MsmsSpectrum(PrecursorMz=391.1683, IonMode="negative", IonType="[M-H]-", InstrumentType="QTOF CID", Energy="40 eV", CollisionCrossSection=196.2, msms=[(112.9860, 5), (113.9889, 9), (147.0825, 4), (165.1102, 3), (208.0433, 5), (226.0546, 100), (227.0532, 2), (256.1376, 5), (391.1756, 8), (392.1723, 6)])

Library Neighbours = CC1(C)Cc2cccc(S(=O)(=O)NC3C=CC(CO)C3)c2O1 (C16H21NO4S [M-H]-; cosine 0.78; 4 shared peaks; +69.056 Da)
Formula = C20H28N2O4S
Groups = amide; sulfonamide; benzene ring
Smiles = CC1(C)Cc2cccc(S(=O)(=O)NC3(C(=O)NCC4CC4)CCCC3)c2O1
Name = N-(cyclopropylmethyl)-1-(2,2-dimethyl-2,3-dihydro-1-benzofuran-7-sulfonamido)cyclopentane-1-carboxamide
